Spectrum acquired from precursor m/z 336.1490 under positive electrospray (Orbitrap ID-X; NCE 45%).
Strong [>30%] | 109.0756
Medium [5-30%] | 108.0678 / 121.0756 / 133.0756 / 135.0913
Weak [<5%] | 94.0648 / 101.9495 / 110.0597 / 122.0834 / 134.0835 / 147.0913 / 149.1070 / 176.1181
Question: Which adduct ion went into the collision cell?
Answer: [M+H]+
Question: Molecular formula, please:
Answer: C15H21N5O2S
Question: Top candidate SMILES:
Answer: Cc1ccnc(N2CCN(S(=O)(=O)c3c(C)cnn3C)CC2)c1
